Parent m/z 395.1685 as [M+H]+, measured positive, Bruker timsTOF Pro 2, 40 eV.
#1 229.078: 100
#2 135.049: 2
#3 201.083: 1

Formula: C22H20F2N4O. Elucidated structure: O=C(Nc1ccc2c(c1F)CCNC2)c1nn(-c2ccccc2F)c2c1CCC2.
